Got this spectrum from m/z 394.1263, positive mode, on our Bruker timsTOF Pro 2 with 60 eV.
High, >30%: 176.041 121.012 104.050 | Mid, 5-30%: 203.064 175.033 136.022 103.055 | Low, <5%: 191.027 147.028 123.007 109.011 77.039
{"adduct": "[M+H]+", "precursor_ion": "C18H24N3O3S2+", "fragments": "176.041 C9H8N2S+; 175.033 C9H7N2S+; 77.039 C6H5+", "diagnostic_ions": "77.039 = phenyl", "formula": "C18H23N3O3S2", "groups": "amide, benzene ring", "smiles": "CC(C(=O)NC1CCCCC1)S(=O)(=O)Cc1nnc(-c2ccccc2)s1"}
